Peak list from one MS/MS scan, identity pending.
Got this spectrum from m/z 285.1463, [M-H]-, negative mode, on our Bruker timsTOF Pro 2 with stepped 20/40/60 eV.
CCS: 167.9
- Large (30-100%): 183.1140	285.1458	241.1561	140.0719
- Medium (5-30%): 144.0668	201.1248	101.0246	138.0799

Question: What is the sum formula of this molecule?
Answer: C13H22N2O5
Question: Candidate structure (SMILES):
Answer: CC(C)(C)C(=O)NCC(=O)N1CCOCC1CC(=O)O
